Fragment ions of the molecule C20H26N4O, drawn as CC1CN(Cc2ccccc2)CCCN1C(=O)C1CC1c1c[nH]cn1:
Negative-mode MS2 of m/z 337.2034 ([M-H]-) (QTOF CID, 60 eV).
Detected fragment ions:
major (>30%): [133.0409 [C7H5N2O-],132.0329 [C7H4N2O-],107.0618 [C6H7N2-],92.0138]
moderate (5-30%): [105.0450 [C6H5N2-],93.0448 [C5H5N2-],65.0147 [C3HN2-]]
CCS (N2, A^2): 194.1
